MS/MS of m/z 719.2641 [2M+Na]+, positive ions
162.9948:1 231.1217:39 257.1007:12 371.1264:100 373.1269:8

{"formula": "C15H20N6O2S", "smiles": "Cn1ccnc(N2CCCC(NC(=O)NCc3cscn3)C2)c1=O", "instrument": "Bruker timsTOF Pro 2", "collision_energy": "60 eV", "ccs": "256.2"}
